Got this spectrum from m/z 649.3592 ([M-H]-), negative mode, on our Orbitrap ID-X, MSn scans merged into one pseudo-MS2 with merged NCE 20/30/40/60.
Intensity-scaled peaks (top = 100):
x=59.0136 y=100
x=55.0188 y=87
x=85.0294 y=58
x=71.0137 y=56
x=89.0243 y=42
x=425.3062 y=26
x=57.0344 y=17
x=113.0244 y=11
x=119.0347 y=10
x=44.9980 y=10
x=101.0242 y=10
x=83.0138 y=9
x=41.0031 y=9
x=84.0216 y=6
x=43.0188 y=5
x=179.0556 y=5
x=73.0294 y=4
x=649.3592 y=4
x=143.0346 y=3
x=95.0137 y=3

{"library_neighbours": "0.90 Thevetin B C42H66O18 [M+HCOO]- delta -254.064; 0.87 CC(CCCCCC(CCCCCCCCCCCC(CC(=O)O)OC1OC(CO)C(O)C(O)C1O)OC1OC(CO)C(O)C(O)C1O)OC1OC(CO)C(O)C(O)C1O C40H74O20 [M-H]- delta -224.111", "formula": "C35H54O11", "diagnostic_ions": "113.0244 = hexuronic-acid or hexose ring fragment, 59.0136 = acetate or sugar cross-ring ion", "smiles": "CC1(C)CCC2(C(=O)O)CCC3=C(CCC4C3(C)CCC3C4(C)CC(O)C(OC4OC(CO)C(O)C(O)C4O)C3(C)C(=O)O)C2C1", "name": "Fallaxsaponin A"}
